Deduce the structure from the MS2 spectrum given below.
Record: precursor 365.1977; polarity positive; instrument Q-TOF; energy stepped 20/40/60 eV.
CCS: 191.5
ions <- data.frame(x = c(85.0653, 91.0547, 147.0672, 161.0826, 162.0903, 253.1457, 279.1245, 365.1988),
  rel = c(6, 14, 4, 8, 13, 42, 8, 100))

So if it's [M+H]+, the molecule itself is 365.1977 - 1.0073 = 364.1904 Da.
Formula: C21H24N4O2, +1.4 ppm, RDBE 12 (one of 51 candidates at 10 ppm).
MS2 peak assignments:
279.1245 C16H15N4O+, loss of C5H10O
253.1457 C15H17N4+, loss of C6H8O2
161.0826 C8H9N4+, loss of C13H16O2
91.0547 C7H7+, loss of C14H18N4O2; benzyl/tropylium
85.0653 C5H9O+, loss of C16H16N4O
Everything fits Cc1c(C)n(Cc2ccccc2)c2ncnc(NC(=O)C3CCCCO3)c12, a C21H24N4O2 molecule.
